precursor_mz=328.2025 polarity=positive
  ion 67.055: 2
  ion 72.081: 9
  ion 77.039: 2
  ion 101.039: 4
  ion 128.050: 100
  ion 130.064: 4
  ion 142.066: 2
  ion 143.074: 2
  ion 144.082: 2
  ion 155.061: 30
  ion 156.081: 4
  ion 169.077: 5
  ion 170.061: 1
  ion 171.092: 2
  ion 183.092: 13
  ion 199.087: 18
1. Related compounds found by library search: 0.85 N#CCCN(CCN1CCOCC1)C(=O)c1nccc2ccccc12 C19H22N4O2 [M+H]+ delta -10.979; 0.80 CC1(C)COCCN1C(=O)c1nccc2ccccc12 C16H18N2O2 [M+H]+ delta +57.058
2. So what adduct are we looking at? [M+H]+
3. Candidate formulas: C11H27ClFN7O (+0.8 ppm), C19H25N3O2 (+1.7 ppm), C16H29ClF3N (+3.5 ppm), C14H25F4N3O (+5.6 ppm), C15H21N9 (+9.9 ppm); 27 CHNOPSFCl formulas within 10 ppm
4. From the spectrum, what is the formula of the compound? C19H25N3O2
5. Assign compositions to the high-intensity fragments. 199.087 C12H11N2O+, 183.092 C12H11N2+, 155.061 C10H7N2+, 128.050 C9H6N+, 72.081 C4H10N+
6. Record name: N-[2-(dimethylamino)ethyl]-N-[(oxolan-2-yl)methyl]isoquinoline-1-carboxamide
7. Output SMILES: CN(C)CCN(CC1CCCO1)C(=O)c1nccc2ccccc12
8. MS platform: Bruker timsTOF Pro 2
9. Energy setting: 60 eV
10. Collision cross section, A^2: 179.2
